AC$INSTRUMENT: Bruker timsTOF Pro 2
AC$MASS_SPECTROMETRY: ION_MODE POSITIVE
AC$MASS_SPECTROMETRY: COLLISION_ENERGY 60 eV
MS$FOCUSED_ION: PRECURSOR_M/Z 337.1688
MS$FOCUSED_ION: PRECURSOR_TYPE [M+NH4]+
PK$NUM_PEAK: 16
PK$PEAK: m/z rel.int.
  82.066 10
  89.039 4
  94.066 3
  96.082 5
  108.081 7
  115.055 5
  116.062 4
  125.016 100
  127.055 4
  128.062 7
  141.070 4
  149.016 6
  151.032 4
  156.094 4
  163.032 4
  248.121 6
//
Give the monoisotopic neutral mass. 319.1354. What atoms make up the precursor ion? C16H25N4O2S+. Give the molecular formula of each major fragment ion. 248.121 C13H18N3S+; 125.016 C5H5N2S+; 116.062 C9H8+; 115.055 C9H7+; 108.081 C7H10N+. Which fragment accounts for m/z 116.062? C9H8+. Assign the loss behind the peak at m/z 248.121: C3H7NO2. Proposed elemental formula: C16H21N3O2S. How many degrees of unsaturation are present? 8. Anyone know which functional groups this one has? urea, benzene ring, thiazole. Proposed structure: CCOc1ccc(CNC(=O)N(C)Cc2nccs2)cc1C.
